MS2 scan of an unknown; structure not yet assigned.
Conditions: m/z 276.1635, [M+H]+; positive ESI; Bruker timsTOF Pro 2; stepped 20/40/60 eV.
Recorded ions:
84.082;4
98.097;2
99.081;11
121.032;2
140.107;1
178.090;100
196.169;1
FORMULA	C13H25NO3S
SMILES	CC(CS(C)(=O)=O)N(C(=O)CC(C)(C)C)C1CC1
